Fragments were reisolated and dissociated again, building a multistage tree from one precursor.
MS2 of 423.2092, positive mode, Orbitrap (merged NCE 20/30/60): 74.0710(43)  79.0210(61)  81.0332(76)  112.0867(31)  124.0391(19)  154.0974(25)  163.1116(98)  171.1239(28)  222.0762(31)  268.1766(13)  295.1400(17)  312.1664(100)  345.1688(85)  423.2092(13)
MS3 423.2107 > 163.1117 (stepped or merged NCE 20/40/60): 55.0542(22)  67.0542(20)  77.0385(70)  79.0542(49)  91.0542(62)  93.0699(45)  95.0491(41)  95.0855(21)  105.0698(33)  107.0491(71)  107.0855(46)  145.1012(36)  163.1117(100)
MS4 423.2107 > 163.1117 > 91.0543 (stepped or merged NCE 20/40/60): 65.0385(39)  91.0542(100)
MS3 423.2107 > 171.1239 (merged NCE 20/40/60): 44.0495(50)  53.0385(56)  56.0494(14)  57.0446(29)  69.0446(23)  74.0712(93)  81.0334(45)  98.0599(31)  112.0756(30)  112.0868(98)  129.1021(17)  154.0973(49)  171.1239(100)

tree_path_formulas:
C17H27N8O5+ -(C10H12N4O4)-> C7H15N4O+
ADDUCT: [M+H]+
FORMULA: C17H26N8O5
CLASS: Organic acids and derivatives > Carboxylic acids and derivatives
SMILES: CN(CCC(N)CC(=O)NC1C=CC(n2ccc(N)nc2=O)OC1C(=O)O)C(=N)N
NAME: Blasticidin S
